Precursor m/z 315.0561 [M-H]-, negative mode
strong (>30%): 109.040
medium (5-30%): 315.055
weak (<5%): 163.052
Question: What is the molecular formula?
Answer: C14H12N4O3S
Question: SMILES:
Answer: O=C(CCc1nc(-c2ccsc2)no1)Nc1ncccc1O
Question: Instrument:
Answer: Bruker timsTOF Pro 2
Question: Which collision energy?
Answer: stepped 20/40/60 eV
Question: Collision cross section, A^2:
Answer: 176.9
